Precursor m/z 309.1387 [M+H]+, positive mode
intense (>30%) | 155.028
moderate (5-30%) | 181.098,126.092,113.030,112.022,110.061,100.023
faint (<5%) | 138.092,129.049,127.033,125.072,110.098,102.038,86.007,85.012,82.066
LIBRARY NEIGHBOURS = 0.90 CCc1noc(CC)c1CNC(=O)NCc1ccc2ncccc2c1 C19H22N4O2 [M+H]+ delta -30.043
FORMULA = C14H20N4O2S
NAME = 3-[(3,5-diethyl-1,2-oxazol-4-yl)methyl]-1-[(4-methyl-1,3-thiazol-5-yl)methyl]urea
SMILES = CCc1noc(CC)c1CNC(=O)NCc1scnc1C
INSTRUMENT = Bruker timsTOF Pro 2
COLLISION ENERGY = 40 eV
CCS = 169.5
